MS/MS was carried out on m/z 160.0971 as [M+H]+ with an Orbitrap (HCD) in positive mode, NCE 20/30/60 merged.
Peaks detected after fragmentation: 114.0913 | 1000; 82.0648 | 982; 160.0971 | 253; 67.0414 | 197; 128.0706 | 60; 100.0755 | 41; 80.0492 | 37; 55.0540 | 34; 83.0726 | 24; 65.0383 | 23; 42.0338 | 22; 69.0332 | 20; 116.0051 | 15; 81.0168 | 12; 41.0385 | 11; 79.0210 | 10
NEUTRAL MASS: 159.0895
PRECURSOR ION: C7H14NO3+
FRAGMENTS: 128.0706 C6H10NO2+, 114.0913 C6H12NO+, 100.0755 C5H10NO+, 82.0648 C5H8N+, 80.0492 C5H6N+, 67.0414 C4H5N+, 55.0540 C4H7+
NEUTRAL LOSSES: CH4O (methanol) to 128.0706; CH2O2 (formic acid (or H2O + CO)) to 114.0913
FORMULA: C7H13NO3
RDBE: 2
CLASS: Organic acids and derivatives > Carboxylic acids and derivatives
NP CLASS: Alkaloids / Ornithine alkaloids / Pyrrolidine alkaloids
GROUPS: carboxylic acid, methoxy, tertiary amine, pyrrolidine
SMILES: COC1CC(C(=O)O)N(C)C1
NAME: (2S,4S)-4-Methoxy-1-methylpyrrolidine-2-carboxylic acid
REPORTED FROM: Petiveria alliacea
